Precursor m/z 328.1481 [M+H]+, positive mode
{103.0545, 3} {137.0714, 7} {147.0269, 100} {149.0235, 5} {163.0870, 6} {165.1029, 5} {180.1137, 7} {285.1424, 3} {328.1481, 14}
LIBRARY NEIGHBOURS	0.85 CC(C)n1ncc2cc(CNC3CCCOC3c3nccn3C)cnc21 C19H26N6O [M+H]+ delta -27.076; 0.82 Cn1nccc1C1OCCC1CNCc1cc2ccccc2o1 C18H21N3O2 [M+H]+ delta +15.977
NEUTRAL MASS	327.1405
FORMULA	C18H21N3OS
SMILES	O=C(NCc1csc2ccccc12)N1CCC(N2CC=CC2)C1
INSTRUMENT	Bruker timsTOF Pro 2
COLLISION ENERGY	20/40/60 eV combined
CCS	169.3
